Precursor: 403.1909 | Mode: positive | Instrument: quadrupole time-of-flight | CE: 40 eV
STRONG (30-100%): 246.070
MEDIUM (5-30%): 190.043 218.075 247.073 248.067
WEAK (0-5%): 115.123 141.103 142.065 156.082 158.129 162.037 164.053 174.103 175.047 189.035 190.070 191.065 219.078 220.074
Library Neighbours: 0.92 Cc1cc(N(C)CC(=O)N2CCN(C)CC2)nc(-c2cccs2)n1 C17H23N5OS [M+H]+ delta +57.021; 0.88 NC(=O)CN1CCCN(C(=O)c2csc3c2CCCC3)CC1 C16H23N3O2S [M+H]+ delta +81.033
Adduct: [M+H]+
Neutral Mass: 402.1838
Candidate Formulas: C19H26N6O2S (-0.4 ppm), C11H31ClN10S2 (-6.7 ppm), C14H24F2N10S (-9.4 ppm); 113 CHNOPSFCl formulas within 10 ppm
Formula: C19H26N6O2S
Fragments: 246.070 C12H12N3OS+, 218.075 C11H12N3S+, 190.043 C9H8N3S+, 115.123 C6H15N2+
Smiles: C1CCC(CNC(N)=O)CN1C(=O)CSc1nncn1-c1ccccc1CC
